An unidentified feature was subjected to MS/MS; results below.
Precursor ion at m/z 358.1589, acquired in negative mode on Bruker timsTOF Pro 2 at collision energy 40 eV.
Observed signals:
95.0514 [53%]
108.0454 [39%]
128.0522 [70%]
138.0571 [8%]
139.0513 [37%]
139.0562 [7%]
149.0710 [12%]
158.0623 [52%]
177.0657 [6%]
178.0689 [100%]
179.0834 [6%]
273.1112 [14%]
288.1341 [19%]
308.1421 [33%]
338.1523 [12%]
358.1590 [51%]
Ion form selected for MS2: [M-H]-. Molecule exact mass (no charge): 359.1657. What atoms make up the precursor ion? C16H22F2N3O4-. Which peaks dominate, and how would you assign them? 178.0689 C7H10F2NO2-, 158.0623 C7H9FNO2-, 128.0522 C6H7FNO-. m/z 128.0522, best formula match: C6H7FNO-. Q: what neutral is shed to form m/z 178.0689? C9H12N2O2. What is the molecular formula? C16H23F2N3O4. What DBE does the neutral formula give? 6. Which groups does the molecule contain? amide, alcohol. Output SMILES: C1C(c2nc(C)no2)CC(O)C1CNC(=O)C(F)(F)C1CCOCC1.
